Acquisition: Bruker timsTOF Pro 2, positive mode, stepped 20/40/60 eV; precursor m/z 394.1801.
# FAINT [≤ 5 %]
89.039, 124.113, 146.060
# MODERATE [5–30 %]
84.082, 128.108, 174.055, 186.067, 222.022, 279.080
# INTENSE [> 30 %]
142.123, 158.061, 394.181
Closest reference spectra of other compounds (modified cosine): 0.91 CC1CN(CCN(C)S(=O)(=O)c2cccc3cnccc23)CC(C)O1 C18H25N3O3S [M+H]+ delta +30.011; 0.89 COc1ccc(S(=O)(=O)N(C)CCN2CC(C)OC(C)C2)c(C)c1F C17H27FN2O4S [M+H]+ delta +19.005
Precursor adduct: [M+H]+
What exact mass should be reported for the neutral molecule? 393.1722
Chemical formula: C19H27N3O4S
Major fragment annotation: 279.080 C13H15N2O3S+; 158.061 C10H8NO+; 142.123 C8H16NO+
Structure, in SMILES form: Cc1nc(-c2ccc(S(=O)(=O)N(C)CCN3CC(C)OC(C)C3)cc2)co1
